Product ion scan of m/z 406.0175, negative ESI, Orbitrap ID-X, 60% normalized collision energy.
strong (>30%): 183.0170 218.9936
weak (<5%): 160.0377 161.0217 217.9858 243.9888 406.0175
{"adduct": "[M-H]-", "formula": "C16H8ClF6N3O", "rdbe": "11", "smiles": "O=C(Nc1ccc(C(F)(F)F)cc1)c1cc(Cl)cc2[nH]c(C(F)(F)F)nc12"}
